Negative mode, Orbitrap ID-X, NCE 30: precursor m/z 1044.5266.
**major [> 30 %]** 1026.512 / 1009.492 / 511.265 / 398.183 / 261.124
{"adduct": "[M-H]-", "neutral_mass": "1045.5345", "formula": "C50H71N13O12", "precursor_ion": "C50H70N13O12-", "fragments": "1026.512 C50H68N13O11-; 1009.492 C50H65N12O11-; 261.124 C14H17N2O3-"}
